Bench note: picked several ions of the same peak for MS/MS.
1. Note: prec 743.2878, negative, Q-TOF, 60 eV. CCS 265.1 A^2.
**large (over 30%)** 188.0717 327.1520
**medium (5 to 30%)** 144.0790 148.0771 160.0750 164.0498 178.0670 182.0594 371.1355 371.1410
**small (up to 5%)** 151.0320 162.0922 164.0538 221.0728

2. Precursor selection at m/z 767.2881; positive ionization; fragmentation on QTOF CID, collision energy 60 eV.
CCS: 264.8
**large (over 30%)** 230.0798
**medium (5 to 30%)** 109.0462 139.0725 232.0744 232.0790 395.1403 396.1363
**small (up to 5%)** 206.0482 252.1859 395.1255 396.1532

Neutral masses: 372.1475 from 743.2878 as [2M-H]-, 372.1494 from 767.2881 as [2M+Na]+.
Formula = C20H21FN2O4
Fragments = from the [2M+Na]+ precursor, 232.0744 C11H12FNNaO2+
Smiles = Cc1ccc(C(=O)NCC(=O)N(CC(=O)O)Cc2ccc(F)cc2)cc1C
